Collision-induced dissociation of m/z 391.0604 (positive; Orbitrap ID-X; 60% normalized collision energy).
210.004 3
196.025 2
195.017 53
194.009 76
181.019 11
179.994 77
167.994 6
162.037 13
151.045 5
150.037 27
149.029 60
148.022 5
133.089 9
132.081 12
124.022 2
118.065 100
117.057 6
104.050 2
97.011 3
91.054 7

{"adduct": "[M+H]+", "neutral_mass": "390.0530", "formula": "C18H18N2O2S3", "fragments": "195.017 C9H9NS2+, 194.009 C9H8NS2+, 179.994 C8H6NS2+, 149.029 C8H7NS+, 118.065 C8H8N+", "diagnostic_ions": "91.054 = benzyl/tropylium", "class": "Organoheterocyclic compounds / Indoles and derivatives", "smiles": "Cc1csc(-c2cc(S(=O)(=O)N3c4ccccc4CC3C)c(C)s2)n1"}
